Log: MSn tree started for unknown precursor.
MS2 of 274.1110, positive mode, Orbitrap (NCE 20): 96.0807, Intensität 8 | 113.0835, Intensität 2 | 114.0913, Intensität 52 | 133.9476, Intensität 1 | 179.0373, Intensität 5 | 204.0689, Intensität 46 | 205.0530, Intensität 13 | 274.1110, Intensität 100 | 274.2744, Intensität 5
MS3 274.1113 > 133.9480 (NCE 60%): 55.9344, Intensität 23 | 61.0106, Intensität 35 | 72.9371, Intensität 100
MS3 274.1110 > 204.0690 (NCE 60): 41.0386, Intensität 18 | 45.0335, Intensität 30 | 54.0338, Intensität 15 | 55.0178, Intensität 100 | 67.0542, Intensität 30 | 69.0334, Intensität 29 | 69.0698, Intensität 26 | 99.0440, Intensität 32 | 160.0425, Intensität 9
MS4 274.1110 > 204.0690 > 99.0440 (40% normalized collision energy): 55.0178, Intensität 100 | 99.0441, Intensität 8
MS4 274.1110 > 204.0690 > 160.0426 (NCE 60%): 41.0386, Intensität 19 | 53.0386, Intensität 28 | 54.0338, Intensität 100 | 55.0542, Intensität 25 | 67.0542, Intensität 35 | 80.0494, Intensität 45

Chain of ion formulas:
C12H20NO4S+ -(C4H6O)-> C8H14NO3S+ -(C3H7NOS)-> C5H7O2+
C12H20NO4S+ -(C4H6O)-> C8H14NO3S+ -(C2H4O)-> C6H10NO2S+
ADDUCT: [M+H]+
FORMULA: C12H19NO4S
SMILES: O=C(C1CCCCS1(=O)=O)N1CCOCC12CC2
